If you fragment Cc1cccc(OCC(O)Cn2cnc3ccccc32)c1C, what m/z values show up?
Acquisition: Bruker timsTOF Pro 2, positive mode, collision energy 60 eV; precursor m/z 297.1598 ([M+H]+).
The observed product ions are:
strong (>30%): 131.061
medium (5-30%): 77.040 92.050 104.051 105.070 119.061 159.092
weak (<5%): 79.055 91.055 103.055 118.054 157.077
